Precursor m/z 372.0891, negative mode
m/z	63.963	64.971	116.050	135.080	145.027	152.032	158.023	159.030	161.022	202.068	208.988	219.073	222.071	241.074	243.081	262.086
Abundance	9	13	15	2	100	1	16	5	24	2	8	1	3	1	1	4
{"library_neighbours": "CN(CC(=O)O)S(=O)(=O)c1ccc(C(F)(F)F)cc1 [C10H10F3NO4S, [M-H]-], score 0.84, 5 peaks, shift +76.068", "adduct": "[M-H]-", "formula": "C17H18F3NO3S", "precursor_ion": "C17H17F3NO3S-", "smiles": "CCOCc1ccc(CNS(=O)(=O)c2ccc(C(F)(F)F)cc2)cc1", "instrument": "Bruker timsTOF Pro 2", "collision_energy": "60 eV", "ccs": "187.0"}
